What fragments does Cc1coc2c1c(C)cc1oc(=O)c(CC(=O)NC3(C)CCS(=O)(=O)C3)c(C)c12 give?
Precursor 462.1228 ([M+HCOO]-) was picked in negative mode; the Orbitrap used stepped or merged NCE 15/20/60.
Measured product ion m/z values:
masses <- c(44.9977, 63.9617, 67.0182, 187.0759, 197.0961, 199.0754, 213.0912, 240.1016, 241.0857, 284.0911, 315.9975, 416.1156)
heights <- c(36, 2, 3, 2, 2, 100, 13, 3, 75, 7, 2, 69)
assignment <- c(NA, "O2S-", "C4H3O-", "C12H11O2-", "C14H13O-", "C13H11O2-", "C14H13O2-", "C15H14NO2-", "C15H13O3-", "C16H14NO4-", NA, "C21H22NO6S-")
